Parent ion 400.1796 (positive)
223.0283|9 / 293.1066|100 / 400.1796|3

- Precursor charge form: [M+H]+
- What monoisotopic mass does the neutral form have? 399.1729
- Formula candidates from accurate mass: C18H27FN3O4P (0.0 ppm), C20H25N5O2S (-1.4 ppm), C18H19F2N9 (-2.1 ppm), C15H28F2N3O5P (-2.9 ppm); 46 CHNOPSFCl formulas within 5 ppm
- Which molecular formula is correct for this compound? C20H25N5O2S
- Structure, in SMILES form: CC(C)CCn1c(SCC(=O)N(C)c2ccccc2)nc2cn(C)nc2c1=O
- Which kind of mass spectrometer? Orbitrap ID-X
- Energy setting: 20% (normalized)
